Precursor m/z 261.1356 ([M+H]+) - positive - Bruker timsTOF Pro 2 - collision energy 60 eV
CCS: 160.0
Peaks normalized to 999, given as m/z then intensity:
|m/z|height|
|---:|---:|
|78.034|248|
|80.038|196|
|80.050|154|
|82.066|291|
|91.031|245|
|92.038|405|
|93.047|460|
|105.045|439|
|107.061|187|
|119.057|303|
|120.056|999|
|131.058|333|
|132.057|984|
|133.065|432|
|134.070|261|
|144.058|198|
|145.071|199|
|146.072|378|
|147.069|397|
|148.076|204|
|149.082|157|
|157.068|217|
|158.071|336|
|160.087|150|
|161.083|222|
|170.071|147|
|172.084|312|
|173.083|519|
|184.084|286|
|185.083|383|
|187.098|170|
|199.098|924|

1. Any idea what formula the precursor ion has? C13H17N4O2+
2. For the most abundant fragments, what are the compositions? 199.098 C11H11N4+, 132.057 C7H6N3+, 120.056 C6H6N3+
3. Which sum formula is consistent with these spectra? C13H16N4O2
4. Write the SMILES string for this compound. C1CC(C)(C(=O)O)CN1c1nccn2nc(C)cc12
5. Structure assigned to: 3-methyl-1-{2-methylpyrazolo[1,5-a]pyrazin-4-yl}pyrrolidine-3-carboxylic acid
